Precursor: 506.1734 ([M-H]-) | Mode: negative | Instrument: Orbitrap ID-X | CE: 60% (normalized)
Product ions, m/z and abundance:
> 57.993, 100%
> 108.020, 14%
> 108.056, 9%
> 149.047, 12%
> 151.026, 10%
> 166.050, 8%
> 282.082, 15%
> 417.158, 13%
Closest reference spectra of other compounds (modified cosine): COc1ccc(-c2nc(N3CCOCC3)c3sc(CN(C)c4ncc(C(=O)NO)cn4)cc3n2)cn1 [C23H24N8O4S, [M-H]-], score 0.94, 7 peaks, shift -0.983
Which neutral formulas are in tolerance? C17H30ClF4N7O2S (+0.1 ppm), C23H25N9O3S (+1.1 ppm), C21H37Cl2F2NO4S (+3.6 ppm), C19H33ClF3N3O5S (+5.0 ppm); 167 CHNOPSFCl formulas within 5 ppm
From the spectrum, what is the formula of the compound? C23H25N9O3S
What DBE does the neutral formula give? 16
Putative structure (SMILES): c1(-c2ccc(NC)nc2)nc(N2CCOCC2)c2sc(CN(C)c3ncc(C(=O)NO)cn3)cc2n1
